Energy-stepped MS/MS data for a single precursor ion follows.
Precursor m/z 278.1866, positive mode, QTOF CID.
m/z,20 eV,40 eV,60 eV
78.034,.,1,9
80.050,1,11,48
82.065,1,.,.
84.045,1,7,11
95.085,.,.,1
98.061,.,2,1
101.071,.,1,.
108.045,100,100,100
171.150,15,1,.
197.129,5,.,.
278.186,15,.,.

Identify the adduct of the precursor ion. [M+H]+. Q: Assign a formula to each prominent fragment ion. 171.150 C9H19N2O+; 108.045 C6H6NO+; 84.045 C4H6NO+; 80.050 C5H6N+. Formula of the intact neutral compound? C15H23N3O2. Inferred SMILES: Cc1cc[nH]c1C(=O)NC1CCC(=O)NC1C(C)(C)C.
